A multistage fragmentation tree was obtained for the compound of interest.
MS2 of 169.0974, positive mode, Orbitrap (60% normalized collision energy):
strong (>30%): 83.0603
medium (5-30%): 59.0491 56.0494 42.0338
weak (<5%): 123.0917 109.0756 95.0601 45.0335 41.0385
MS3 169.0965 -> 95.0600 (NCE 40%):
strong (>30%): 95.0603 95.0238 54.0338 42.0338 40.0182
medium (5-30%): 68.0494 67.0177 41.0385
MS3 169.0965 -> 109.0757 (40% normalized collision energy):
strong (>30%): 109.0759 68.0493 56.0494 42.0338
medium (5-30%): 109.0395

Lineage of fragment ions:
C8H13N2O2+ -(C3H6O2)-> C5H7N2+
C8H13N2O2+ -(C2H4O2)-> C6H9N2+
- Which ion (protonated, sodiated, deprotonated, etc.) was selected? [M+H]+
- Neutral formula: C8H12N2O2
- Structure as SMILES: Cc1ccn(C(C)(C)C(=O)O)n1
